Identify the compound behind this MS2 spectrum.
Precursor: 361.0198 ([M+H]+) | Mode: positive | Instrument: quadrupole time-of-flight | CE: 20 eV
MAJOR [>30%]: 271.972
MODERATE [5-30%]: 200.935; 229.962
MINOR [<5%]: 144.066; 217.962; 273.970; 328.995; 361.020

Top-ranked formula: C13H14BrFN2O4
Give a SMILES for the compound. COC(=O)CNC(=O)CCNC(=O)c1cc(F)ccc1Br
What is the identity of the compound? methyl 2-{3-[(2-bromo-5-fluorophenyl)formamido]propanamido}acetate
